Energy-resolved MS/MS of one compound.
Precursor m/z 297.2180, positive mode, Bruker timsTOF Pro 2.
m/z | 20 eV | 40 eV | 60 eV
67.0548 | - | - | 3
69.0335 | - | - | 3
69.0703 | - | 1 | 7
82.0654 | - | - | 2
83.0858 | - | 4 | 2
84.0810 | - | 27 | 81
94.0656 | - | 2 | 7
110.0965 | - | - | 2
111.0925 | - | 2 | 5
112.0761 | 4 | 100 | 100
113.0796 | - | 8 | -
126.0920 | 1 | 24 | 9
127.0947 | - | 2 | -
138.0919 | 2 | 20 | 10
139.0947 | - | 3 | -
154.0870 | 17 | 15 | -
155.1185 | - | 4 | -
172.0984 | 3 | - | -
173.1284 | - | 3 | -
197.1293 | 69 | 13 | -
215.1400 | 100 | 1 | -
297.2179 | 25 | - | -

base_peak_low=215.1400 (C10H19N2O3+); base_peak_high=112.0761 (C6H10NO+)
{"adduct": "[M+H]+", "fragments": "215.1400 C10H19N2O3+, 197.1293 C10H17N2O2+, 154.0870 C8H12NO2+, 138.0919 C8H12NO+, 126.0920 C7H12NO+, 112.0761 C6H10NO+, 84.0810 C5H10N+", "formula": "C16H28N2O3", "smiles": "CC(=O)N1CCCC(C(=O)NCCOC2CCCCC2)C1"}
